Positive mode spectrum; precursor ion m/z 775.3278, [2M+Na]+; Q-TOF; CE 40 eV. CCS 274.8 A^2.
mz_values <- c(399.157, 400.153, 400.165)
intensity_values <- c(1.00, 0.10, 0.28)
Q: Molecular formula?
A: C17H24N6O2S
